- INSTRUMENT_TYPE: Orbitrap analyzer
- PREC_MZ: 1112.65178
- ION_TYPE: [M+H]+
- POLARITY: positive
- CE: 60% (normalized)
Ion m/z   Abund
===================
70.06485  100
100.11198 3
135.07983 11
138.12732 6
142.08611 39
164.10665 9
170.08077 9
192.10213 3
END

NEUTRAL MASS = 1111.6417
FORMULA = C57H89N7O15
RDBE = 17
CLASS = Organic acids and derivatives > Peptidomimetics
GROUPS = lactone, amide, lactam, ketone, alcohol, methoxy, benzene ring
SMILES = CCC(C)C1NC(=O)C(NC(=O)C(CC(C)C)N(C)C(=O)C2CCCN2C(=O)C(C)O)C(C)OC(=O)C(Cc2ccc(OC)cc2)N(C)C(=O)C2CCCN2C(=O)C(CC(C)C)NC(=O)C(C)C(=O)C(C(C)C)OC(=O)CC1O
NAME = Didemnin B
MAIN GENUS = Trididemnum
